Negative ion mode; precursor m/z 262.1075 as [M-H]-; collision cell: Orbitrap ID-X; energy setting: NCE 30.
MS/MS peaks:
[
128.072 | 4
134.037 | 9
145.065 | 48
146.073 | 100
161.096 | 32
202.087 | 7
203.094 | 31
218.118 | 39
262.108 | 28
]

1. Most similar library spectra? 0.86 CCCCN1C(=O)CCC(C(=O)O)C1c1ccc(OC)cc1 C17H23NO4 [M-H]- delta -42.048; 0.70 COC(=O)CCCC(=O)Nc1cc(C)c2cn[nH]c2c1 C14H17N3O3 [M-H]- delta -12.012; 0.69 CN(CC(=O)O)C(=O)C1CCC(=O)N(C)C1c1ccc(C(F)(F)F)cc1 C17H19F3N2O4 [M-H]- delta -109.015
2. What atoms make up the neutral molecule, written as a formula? C14H17NO4
3. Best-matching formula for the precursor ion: C14H16NO4-
4. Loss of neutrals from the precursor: CO2 (carbon dioxide) to 218.118
5. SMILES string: COc1ccc(C2C(C(=O)O)CCC(=O)N2C)cc1
